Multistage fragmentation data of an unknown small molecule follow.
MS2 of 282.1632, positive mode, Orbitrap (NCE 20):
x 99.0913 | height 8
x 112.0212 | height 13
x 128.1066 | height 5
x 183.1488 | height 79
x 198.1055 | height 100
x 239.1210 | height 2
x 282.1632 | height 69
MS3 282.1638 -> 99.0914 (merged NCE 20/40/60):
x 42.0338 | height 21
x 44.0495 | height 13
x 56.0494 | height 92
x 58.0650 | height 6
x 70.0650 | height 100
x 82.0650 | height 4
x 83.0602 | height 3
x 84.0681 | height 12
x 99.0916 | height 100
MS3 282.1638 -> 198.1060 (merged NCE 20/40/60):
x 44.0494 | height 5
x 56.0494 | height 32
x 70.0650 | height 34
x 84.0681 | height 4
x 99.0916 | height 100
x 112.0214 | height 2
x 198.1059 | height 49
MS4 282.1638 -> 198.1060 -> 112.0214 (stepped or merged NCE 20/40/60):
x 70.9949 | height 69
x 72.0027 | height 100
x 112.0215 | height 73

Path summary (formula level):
C14H24N3OS+ -(C9H13NOS)-> C5H11N2+
C14H24N3OS+ -(C5H8O)-> C9H16N3S+ -(C4H10N2)-> C5H6NS+
adduct: [M+H]+
formula: C14H23N3OS
smiles: CCCCC(=O)N1CCN(Cc2nc(C)cs2)CC1
